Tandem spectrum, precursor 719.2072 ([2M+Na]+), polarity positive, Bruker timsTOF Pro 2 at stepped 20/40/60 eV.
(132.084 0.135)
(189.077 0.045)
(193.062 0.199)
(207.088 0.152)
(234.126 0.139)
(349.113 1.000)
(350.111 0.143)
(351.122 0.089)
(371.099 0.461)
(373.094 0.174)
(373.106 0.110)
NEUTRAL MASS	348.1079
FORMULA	C16H20N4OS2
FRAGMENTS	132.084 C6H14NS+
GROUPS	urea, thioether, benzene ring
SMILES	CC1(CNC(=O)NCc2nnc(-c3ccccc3)s2)CCCS1
